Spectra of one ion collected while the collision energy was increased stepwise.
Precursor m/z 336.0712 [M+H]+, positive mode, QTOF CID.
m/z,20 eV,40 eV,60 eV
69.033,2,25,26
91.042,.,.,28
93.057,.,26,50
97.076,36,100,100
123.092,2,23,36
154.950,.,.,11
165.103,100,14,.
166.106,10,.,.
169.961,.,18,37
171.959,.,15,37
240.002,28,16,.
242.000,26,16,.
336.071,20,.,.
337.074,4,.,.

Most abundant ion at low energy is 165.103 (C9H13N2O+); at high energy it is 97.076 (C5H9N2+).
Question: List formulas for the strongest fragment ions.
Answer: 240.002 C10H11BrNO+, 169.961 C6H5BrN+, 165.103 C9H13N2O+, 154.950 C6H4Br+, 123.092 C7H11N2+, 97.076 C5H9N2+, 93.057 C6H7N+, 91.042 C6H5N+
Question: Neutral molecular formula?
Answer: C15H18BrN3O
Question: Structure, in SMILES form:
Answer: Cc1cc(C)n(C(C)CC(=O)Nc2ccc(Br)cc2)n1
